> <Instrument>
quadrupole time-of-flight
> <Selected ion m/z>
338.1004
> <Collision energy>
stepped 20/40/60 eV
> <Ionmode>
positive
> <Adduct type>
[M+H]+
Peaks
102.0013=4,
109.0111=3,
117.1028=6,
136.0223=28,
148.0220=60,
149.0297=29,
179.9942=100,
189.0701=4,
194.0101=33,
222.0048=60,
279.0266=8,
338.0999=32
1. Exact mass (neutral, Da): 337.0919
2. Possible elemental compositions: C15H11N7O3 (+2.3 ppm), C13H16N5O4P (-2.6 ppm), C15H19N3O2S2 (+3.7 ppm), C10H20ClN7S2 (+6.3 ppm), C7H18ClF2N7O2S (+9.5 ppm); 82 CHNOPSFCl formulas within 10 ppm
3. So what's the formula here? C15H19N3O2S2
4. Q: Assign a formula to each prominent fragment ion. 279.0266 C12H11N2O2S2+, 222.0048 C10H8NOS2+, 194.0101 C9H8NS2+, 179.9942 C8H6NS2+, 149.0297 C8H7NS+, 148.0220 C8H6NS+, 136.0223 C7H6NS+, 117.1028 C5H13N2O+
5. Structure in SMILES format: CC(C)NC(=O)CNC(=O)CSCc1nc2ccccc2s1
6. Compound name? 2-{[(1,3-benzothiazol-2-yl)methyl]sulfanyl}-N-{[(propan-2-yl)carbamoyl]methyl}acetamide
